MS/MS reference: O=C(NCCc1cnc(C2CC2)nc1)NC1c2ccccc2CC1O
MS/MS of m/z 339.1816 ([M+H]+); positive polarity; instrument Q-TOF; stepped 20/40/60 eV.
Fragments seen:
msms = {207.1250: 100, 133.0659: 75, 190.0985: 35, 147.0926: 30, 339.1826: 25, 105.0707: 22, 134.0806: 21, 164.1191: 12, 97.0770: 10, 115.0551: 7, 103.0552: 6, 79.0550: 5}
Collision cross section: 177.5
